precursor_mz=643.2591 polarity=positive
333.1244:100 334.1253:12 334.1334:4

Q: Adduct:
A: [2M+Na]+
Q: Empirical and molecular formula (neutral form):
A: C15H22N2O3S
Q: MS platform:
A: Bruker timsTOF Pro 2
Q: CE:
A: stepped 20/40/60 eV
Q: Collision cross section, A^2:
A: 258.8
